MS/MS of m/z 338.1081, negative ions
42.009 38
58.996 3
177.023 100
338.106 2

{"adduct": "[M-H]-", "candidate_formulas": "C17H17N5OS (0.0 ppm), C11H16F3N5O4 (-0.2 ppm), C12H21NO10 (-3.4 ppm), C14H23F2NO2S2 (+4.6 ppm), C14H15F6N3 (-4.8 ppm); 32 CHNOPSFCl formulas within 5 ppm", "formula": "C17H17N5OS", "precursor_ion": "C17H16N5OS-", "groups": "amide, thioether, benzene ring", "name": "N-(3-methylphenyl)-3-[(1-phenyl-1H-tetraazol-5-yl)sulfanyl]propanamide", "smiles": "Cc1cccc(NC(=O)CCSc2nnnn2-c2ccccc2)c1", "instrument": "Orbitrap ID-X", "collision_energy": "NCE 15%"}
